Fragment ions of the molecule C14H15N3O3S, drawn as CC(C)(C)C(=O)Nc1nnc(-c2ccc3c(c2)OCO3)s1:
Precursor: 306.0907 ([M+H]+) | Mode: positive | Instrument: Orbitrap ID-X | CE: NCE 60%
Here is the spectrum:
strong (>30%): 57.0695 [C4H9+] 222.0332 [C9H8N3O2S+]
medium (5-30%): 75.0007 147.0310 148.0388 180.0112
weak (<5%): 163.0497 164.0274 [C7H6N3S+]
